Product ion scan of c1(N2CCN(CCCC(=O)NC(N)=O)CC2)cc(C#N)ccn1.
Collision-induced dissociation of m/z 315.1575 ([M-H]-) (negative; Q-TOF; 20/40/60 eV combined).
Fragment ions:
above 30% of base peak: [315.158 272.149 118.042]
5-30%: [144.055 203.095 229.109 187.100 117.047 118.038 132.054]
